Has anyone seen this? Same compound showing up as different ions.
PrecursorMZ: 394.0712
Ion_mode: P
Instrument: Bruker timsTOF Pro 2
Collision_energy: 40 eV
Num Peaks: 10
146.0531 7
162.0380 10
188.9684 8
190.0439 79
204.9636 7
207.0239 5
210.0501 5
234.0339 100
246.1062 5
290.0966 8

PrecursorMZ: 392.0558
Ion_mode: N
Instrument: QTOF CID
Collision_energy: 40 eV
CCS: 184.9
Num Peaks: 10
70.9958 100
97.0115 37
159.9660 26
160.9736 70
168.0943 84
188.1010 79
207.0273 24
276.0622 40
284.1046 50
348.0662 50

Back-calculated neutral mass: 393.0639 from 394.0712 as [M+H]+, 393.0631 from 392.0558 as [M-H]-.
Which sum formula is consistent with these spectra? C14H17F2N3O4S2. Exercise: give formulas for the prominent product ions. from the [M-H]- precursor, 348.0662 C13H16F2N3O2S2-; 188.1010 C8H12F2N3-; 168.0943 C8H11FN3-; 160.9736 C5H5O2S2-; 97.0115 C5H5S-. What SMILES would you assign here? Cc1cc(S(=O)(=O)Nc2cn(CC(C)C)nc2C(F)F)sc1C(=O)O.
